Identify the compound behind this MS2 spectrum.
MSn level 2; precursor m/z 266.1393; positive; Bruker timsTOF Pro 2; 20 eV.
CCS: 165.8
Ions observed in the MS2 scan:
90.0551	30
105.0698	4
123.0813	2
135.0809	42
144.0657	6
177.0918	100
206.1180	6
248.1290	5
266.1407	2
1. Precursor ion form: [M+H]+
2. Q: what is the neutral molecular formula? C14H19NO4
3. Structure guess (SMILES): COC(=O)CNC(=O)CCOc1ccc(C)cc1C
